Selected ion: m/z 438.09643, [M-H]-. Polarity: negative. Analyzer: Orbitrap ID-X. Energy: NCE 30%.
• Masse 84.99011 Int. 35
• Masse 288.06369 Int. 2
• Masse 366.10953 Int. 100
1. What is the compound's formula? C24H16F3NO4
2. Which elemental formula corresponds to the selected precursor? C24H15F3NO4-
3. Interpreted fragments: 366.10953 C22H15F3NO-; 84.99011 CF3O-
4. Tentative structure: O=C(O)C(=O)c1cn(Cc2ccccc2)c2ccc(-c3ccc(OC(F)(F)F)cc3)cc12
5. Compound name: Tiplaxtinin
